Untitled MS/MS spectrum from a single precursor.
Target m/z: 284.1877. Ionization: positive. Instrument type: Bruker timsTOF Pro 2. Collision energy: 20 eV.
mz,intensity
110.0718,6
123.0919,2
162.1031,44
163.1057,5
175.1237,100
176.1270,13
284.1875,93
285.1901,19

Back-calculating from [M+H]+, 284.1877 - 1.0073 yields a neutral mass of 283.1804 Da.
Candidates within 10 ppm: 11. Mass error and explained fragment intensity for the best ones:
C13H22FN5O -1.5 ppm, 81%
C16H21N5 +2.6 ppm, 81%
C10H23F2N5O2 -5.5 ppm, 60%
C13H25N5S -9.3 ppm, 81%
Fragment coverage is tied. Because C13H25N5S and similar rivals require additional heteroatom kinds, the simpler C16H21N5 is chosen (+2.6 ppm; RDBE 9).
Fragment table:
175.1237 C11H15N2+, loss of C5H7N3
162.1031 C9H12N3+, loss of C7H10N2
110.0718 C5H8N3+, loss of C11H14N2
Structure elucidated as c1(C2CCCN2c2cc(C)ncn2)nc2c([nH]1)CCCC2; its formula is C16H21N5.
